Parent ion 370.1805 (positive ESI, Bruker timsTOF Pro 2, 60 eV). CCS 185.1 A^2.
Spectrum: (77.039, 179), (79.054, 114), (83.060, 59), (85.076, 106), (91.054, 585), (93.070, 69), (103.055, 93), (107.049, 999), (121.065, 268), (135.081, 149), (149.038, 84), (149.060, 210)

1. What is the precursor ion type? [M+H]+
2. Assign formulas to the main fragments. 121.065 C8H9O+; 107.049 C7H7O+; 91.054 C7H7+
3. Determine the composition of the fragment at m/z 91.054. C7H7+
4. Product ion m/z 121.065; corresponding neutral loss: C9H19N3O3S
5. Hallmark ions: 91.054 = benzyl/tropylium; 77.039 = phenyl
6. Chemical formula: C17H27N3O4S
7. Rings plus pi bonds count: 6
8. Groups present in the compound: amide, sulfonamide, benzene ring, piperazine
9. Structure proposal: CCOc1ccccc1CCC(=O)N1CCN(S(=O)(=O)N(C)C)CC1
